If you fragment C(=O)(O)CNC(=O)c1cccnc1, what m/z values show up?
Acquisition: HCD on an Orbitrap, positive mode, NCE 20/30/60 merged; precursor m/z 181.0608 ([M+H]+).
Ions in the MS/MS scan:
Strong [30-100%] | 135.0551 [C7H7N2O+]; 181.0615
Medium [5-30%] | 79.0412 [C5H5N+]; 80.0491 [C5H6N+]; 96.0440; 107.0600 [C6H7N2+]; 108.0440 [C6H6NO+]
Weak [0-5%] | 53.0383; 111.0311; 117.0443 [C7H5N2+]; 163.0509
